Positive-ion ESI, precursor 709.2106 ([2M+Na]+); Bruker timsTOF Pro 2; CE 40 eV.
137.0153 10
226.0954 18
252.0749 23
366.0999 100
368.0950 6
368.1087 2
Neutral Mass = 343.1103
Formula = C16H17N5O2S
Fragments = 226.0954 C11H13N3NaO+; 137.0153 C4H6N2NaS+
Smiles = COc1cccc(-c2cc(NC(=O)NCc3nccs3)n(C)n2)c1
